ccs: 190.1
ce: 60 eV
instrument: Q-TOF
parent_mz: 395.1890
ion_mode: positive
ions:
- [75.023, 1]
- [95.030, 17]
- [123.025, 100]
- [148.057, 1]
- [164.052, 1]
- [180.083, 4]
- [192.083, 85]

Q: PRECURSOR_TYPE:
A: [M+H]+
Q: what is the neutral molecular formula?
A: C22H23FN4O2
Q: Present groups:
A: amide; tertiary amine; benzene ring; pyrimidine; aryl fluoride
Q: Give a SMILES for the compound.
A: O=C(c1ccc(F)cc1)N1CCCN(CCc2nc3ccccc3c(=O)[nH]2)CC1
Q: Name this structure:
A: 2-{2-[4-(4-fluorobenzoyl)-1,4-diazepan-1-yl]ethyl}-3,4-dihydroquinazolin-4-one
